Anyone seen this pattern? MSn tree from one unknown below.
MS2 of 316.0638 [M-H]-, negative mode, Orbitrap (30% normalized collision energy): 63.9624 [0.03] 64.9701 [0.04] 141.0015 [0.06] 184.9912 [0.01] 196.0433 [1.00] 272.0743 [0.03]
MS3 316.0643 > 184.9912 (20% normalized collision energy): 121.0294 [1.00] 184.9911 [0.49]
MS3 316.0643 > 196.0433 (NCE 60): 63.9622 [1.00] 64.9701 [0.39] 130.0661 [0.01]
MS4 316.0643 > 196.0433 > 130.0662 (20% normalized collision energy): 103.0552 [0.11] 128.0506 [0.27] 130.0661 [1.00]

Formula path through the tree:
C16H14NO4S- -(C9H9N)-> C7H5O4S-
C16H14NO4S- -(C7H4O2)-> C9H10NO2S- -(H2O2S)-> C9H8N-
FORMULA	C16H15NO4S
SMILES	O=C(O)c1cccc(S(=O)(=O)N2CCc3ccccc3C2)c1
